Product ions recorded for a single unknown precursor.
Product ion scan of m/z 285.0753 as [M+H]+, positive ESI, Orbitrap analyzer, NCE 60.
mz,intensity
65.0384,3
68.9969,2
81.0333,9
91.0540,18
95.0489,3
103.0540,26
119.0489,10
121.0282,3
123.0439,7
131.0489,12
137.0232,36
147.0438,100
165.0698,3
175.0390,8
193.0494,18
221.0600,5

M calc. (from [M+H]+): 285.0753 - 1.0073 = 284.0680 Da
The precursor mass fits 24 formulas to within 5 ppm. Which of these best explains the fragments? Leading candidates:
C11H13ClN4O3 +1.4 ppm, 97%
C16H12O5 -1.6 ppm, 98%
C10H13N4O4P +2.0 ppm, 98%
C9H9FN6O4 +3.8 ppm, 95%
Tied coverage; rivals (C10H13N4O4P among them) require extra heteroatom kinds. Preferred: C16H12O5, -1.6 ppm, RDBE 11.
Annotated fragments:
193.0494 C10H9O4+, loss of C6H4O
147.0438 C9H7O2+, loss of C7H6O3; coumaroyl acylium
137.0232 C7H5O3+, loss of C9H8O2
131.0489 C9H7O+, loss of C7H6O4
119.0489 C8H7O+, loss of C8H6O4
103.0540 C8H7+, loss of C8H6O5
91.0540 C7H7+, loss of C9H6O5; benzyl/tropylium
Confirmed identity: Sappanone a, C16H12O5, O=C1C(=Cc2ccc(O)c(O)c2)COc2cc(O)ccc21
Class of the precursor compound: Phenylpropanoids and polyketides > Homoisoflavonoids
Which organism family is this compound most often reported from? Fabaceae
